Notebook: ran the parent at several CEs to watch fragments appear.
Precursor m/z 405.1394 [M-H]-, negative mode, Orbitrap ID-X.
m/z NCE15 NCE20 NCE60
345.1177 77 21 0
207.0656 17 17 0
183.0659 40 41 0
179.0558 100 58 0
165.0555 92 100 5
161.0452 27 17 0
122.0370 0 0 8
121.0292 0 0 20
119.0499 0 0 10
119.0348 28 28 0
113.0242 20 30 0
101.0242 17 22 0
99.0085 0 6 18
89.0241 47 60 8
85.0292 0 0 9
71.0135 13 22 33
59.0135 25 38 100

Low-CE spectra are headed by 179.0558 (C6H11O6-); high-CE spectra are headed by 59.0135 (C2H3O2-).
fragments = 345.1177 C15H21O9-, 207.0656 C11H11O4-, 183.0659 C9H11O4-, 179.0558 C6H11O6-, 165.0555 C9H9O3-, 161.0452 C6H9O5-, 121.0292 C7H5O2-, 119.0348 C4H7O4-
formula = C17H26O11
np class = Terpenoids / Monoterpenoids
smiles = O(C(C)=O)C1(C)CC(O)C2(O)C=COC(OC3OC(CO)C(O)C(O)C3O)C12
name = 8-O-Acetylharpagide
main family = Lamiaceae
